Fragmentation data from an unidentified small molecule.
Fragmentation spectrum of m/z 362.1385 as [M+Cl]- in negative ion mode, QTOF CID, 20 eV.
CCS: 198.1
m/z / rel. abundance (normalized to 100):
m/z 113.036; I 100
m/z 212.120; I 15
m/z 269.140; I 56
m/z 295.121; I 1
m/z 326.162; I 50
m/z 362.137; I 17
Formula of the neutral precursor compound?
C17H21N5O2
What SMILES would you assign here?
CNC(=O)NCC(=O)Nc1ccc(-c2ncc3n2CCCC3)cc1
Chemical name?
N-(4-{5H,6H,7H,8H-imidazo[1,5-a]pyridin-3-yl}phenyl)-2-[(methylcarbamoyl)amino]acetamide
